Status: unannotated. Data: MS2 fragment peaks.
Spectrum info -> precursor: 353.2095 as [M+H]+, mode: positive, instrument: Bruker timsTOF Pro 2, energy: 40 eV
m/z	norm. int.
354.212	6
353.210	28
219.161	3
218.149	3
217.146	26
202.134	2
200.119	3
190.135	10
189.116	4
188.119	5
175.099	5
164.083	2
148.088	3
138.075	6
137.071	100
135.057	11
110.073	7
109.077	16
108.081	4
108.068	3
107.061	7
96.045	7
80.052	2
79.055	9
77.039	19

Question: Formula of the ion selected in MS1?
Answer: C19H25N6O+
Question: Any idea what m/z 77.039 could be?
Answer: C6H5+
Question: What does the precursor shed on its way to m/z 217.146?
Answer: C7H8N2O
Question: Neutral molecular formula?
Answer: C19H24N6O
Question: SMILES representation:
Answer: Cc1cc(C(=O)N2CC(c3nc(C4CC4)n[nH]3)C(C3CC3)C2)c(C)nn1
